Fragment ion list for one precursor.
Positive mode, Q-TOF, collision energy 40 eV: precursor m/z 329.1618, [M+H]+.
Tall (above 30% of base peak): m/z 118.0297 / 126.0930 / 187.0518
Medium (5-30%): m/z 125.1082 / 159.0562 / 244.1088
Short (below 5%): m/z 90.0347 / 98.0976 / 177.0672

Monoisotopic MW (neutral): 328.1535
Which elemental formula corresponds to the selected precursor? C17H21N4O3+
Fragment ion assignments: 244.1088 C13H14N3O2+, 187.0518 C10H7N2O2+, 159.0562 C9H7N2O+, 126.0930 C7H12NO+, 125.1082 C7H13N2+
m/z 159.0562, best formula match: C9H7N2O+
The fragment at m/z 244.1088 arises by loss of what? C4H7NO
Deduce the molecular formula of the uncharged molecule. C17H20N4O3
RDBE: 10
Functional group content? amide; lactam; benzene ring; pyrimidine
Structure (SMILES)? Cc1nc2cc(C(=O)NC(C)CN3CCCC3=O)ccc2c(=O)[nH]1
